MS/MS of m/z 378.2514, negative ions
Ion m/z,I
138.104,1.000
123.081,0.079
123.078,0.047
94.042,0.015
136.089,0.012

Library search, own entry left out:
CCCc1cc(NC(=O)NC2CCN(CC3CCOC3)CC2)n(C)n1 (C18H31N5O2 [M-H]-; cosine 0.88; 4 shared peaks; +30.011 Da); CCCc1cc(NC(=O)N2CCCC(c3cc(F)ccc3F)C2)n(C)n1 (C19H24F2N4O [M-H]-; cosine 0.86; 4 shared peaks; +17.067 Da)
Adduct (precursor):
[M+HCOO]-
Formulas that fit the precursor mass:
C18H31N5O (+1.0 ppm), C18H39NS2 (+2.4 ppm), C15H32FN5O2 (-2.4 ppm), C17H35NO5 (+5.0 ppm), C18H36FNOS (+9.1 ppm); 8 CHNOPSFCl formulas within 10 ppm
From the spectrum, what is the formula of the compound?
C18H31N5O
Known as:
1-[1-(cyclopentylmethyl)pyrrolidin-3-yl]-3-(1-methyl-3-propyl-1H-pyrazol-5-yl)urea
SMILES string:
C1CCC(CN2CCC(NC(=O)Nc3cc(CCC)nn3C)C2)C1
Instrument:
Bruker timsTOF Pro 2
CE:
40 eV
Collision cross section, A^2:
208.7
